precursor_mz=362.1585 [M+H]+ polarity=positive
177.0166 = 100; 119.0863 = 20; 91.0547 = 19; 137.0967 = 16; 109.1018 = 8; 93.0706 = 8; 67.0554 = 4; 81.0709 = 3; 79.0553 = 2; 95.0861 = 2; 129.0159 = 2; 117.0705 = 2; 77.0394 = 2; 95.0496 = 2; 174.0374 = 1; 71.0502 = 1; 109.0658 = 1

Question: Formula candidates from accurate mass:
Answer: C17H22F3NO4 (+3.1 ppm), C13H21F2N7OS (+4.4 ppm), C16H20FN7S (+7.6 ppm), C15H22F3N5S (-9.9 ppm); 71 CHNOPSFCl formulas within 10 ppm
Question: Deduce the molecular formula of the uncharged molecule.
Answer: C17H22F3NO4
Question: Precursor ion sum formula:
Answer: C17H23F3NO4+
Question: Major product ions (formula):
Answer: 177.0166 C7H4F3O2+, 109.1018 C8H13+, 91.0547 C7H7+, 67.0554 C5H7+
Question: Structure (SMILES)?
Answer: COC(=O)C(CNC(=O)c1c(C(F)(F)F)coc1C)CC1CCCC1
Question: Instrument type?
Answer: Bruker timsTOF Pro 2
Question: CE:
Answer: 40 eV
Question: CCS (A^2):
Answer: 178.9
